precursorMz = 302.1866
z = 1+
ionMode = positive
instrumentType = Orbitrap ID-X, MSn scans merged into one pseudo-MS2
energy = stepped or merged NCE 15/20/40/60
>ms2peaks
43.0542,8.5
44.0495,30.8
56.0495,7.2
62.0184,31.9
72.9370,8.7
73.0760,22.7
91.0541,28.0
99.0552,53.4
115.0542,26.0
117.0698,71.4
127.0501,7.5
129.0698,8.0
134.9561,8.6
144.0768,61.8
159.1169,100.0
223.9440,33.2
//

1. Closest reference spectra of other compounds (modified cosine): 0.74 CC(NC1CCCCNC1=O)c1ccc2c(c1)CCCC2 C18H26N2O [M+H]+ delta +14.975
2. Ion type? [M+H]+
3. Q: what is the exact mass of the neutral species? 301.1790
4. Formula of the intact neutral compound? C17H23N3O2
5. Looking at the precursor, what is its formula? C17H24N3O2+
6. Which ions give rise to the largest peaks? 159.1169 C12H15+, 144.0768 C5H10N3O2+, 117.0698 C9H9+
7. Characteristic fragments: 91.0541 = benzyl/tropylium
8. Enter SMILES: N(C(=O)N1CCNC(=O)C1)C1CCC(C)(C)c2ccccc21
